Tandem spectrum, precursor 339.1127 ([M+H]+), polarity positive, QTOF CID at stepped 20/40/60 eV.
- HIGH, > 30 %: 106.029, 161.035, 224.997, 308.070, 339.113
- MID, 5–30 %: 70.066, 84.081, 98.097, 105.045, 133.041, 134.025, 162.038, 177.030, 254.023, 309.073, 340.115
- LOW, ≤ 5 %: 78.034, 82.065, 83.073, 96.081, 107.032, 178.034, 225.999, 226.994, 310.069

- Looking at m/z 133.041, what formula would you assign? C7H5N2O+
- Molecular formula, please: C14H18N4O4S
- Determine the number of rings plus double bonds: 8
- Top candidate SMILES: O=S(=O)(c1ccc2[nH]c(=O)[nH]c(=O)c2c1)N1CCCC1CNC
- Assigned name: 6-({2-[(methylamino)methyl]pyrrolidin-1-yl}sulfonyl)-1,2,3,4-tetrahydroquinazoline-2,4-dione
